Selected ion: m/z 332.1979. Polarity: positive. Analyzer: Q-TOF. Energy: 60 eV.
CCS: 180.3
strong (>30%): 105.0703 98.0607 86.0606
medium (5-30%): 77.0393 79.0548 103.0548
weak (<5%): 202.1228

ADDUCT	[M+H]+
FORMULA	C18H25N3O3
SMILES	O=C(CN1CCOCC1C(N)=O)N(Cc1ccc(C)cc1)C1CC1
